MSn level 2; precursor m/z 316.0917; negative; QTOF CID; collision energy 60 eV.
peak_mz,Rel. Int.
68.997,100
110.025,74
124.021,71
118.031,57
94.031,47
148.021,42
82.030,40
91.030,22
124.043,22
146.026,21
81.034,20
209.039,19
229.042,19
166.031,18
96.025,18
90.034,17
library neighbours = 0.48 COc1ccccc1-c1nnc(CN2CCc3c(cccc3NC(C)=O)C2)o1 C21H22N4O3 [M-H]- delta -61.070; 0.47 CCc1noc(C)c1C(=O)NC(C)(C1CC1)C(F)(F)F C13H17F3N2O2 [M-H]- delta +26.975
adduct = [M-H]-
formula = C13H14F3N3O3
fragments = 124.021 C6H3FNO-; 110.025 C5H4NO2-; 91.030 C5H3N2-; 90.034 C6H4N-; 82.030 C4H4NO-; 81.034 C5H5O-; 68.997 CF3-
smiles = O=C(NC1CCN(CC(F)(F)F)C1=O)c1conc1C1CC1
name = 3-cyclopropyl-N-[2-oxo-1-(2,2,2-trifluoroethyl)pyrrolidin-3-yl]-1,2-oxazole-4-carboxamide
